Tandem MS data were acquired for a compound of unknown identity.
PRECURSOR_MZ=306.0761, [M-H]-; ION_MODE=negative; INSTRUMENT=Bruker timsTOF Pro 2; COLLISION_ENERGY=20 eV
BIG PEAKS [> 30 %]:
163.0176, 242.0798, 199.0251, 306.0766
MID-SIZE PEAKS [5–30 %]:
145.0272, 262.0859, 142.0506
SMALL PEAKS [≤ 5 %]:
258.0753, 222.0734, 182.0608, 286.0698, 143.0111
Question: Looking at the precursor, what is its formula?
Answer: C13H12F4NO3-
Question: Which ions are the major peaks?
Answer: 242.0798 C12H11F3NO-; 199.0251 C9H4F3NO-; 163.0176 C7H3F4-
Question: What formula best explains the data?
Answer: C13H13F4NO3
Question: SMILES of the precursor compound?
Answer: c1cc(C(=O)NC(C(=O)O)C(C)C)c(F)c(C(F)(F)F)c1
